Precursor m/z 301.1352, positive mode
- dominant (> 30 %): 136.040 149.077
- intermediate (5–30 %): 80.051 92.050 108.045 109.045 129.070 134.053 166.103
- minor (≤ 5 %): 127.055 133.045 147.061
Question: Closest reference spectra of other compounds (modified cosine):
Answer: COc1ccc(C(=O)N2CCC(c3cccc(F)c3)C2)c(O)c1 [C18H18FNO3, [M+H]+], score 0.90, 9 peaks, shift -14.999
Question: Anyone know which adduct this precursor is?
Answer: [M+H]+
Question: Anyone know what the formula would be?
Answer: C17H17FN2O2
Question: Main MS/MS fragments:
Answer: 149.077 C10H10F+, 136.040 C7H6NO2+, 109.045 C7H6F+
Question: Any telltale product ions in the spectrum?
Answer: 109.045 = fluorobenzyl
Question: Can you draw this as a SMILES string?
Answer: Cc1cc(=O)c(C(=O)N2CCc3ccc(F)cc3C2C)c[nH]1
Question: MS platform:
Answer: Bruker timsTOF Pro 2
Question: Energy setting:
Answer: 40 eV
Question: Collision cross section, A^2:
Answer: 170.6
